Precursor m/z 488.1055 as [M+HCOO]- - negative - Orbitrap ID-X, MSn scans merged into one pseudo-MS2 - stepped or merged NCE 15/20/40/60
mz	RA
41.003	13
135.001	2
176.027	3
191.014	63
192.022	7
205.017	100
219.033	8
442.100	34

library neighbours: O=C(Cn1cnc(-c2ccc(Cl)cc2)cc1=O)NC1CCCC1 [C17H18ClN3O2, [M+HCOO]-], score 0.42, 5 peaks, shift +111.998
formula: C22H22ClN3O3S
fragments: 442.100 C22H21ClN3O3S-, 219.033 C11H8ClN2O-, 205.017 C10H6ClN2O-
neutral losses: CH2O2 (formic acid from the adduct) to 442.100
smiles: O=c1ccc(-c2ccc(Cl)cc2)nn1CCNS(=O)(=O)c1ccc2c(c1)CCCC2
